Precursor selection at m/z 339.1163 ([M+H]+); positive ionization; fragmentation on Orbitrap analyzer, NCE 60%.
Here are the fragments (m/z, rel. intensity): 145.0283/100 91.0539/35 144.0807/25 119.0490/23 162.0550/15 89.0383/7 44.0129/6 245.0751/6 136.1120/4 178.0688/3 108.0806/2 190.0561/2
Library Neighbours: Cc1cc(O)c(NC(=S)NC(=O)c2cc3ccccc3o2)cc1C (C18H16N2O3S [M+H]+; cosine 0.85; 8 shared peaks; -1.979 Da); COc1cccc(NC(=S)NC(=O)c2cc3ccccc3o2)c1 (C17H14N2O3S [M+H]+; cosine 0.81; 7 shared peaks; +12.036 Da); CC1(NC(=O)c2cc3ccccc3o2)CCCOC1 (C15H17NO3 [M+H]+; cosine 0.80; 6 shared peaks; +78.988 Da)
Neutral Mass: 338.1089
Candidate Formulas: C19H18N2O2S (+0.4 ppm), C10H22Cl2F2N4O2 (+0.7 ppm), C16H22ClF3S (+2.2 ppm), C11H22N4O4S2 (+2.3 ppm), C16H16F2N2O4 (+3.6 ppm); 41 CHNOPSFCl formulas within 5 ppm
Formula: C19H18N2O2S
Precursor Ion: C19H19N2O2S+
Diagnostic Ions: 91.0539 = benzyl/tropylium
Smiles: CCc1cccc(C)c1NC(=S)NC(=O)c1cc2ccccc2o1
